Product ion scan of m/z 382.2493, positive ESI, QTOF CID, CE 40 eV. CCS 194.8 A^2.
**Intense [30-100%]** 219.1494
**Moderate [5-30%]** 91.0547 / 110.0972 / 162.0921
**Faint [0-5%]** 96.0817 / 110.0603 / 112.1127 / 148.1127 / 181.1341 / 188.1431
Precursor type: [M+H]+. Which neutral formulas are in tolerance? C23H31N3O2 (+1.0 ppm), C18H34F3N3S (-1.4 ppm), C18H31F4N3O (+4.5 ppm), C16H28FN9O (+5.1 ppm); 33 CHNOPSFCl formulas within 10 ppm. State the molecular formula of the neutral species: C23H31N3O2. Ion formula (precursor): C23H32N3O2+. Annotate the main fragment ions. 219.1494 C13H19N2O+; 110.0972 C7H12N+; 91.0547 C7H7+. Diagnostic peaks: 91.0547 = benzyl/tropylium. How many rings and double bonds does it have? 10. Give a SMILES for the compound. c1(C)cnccc1OC1CCN(C(C)C(=O)N(CC)Cc2ccccc2)CC1. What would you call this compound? N-benzyl-N-ethyl-2-{4-[(3-methylpyridin-4-yl)oxy]piperidin-1-yl}propanamide.
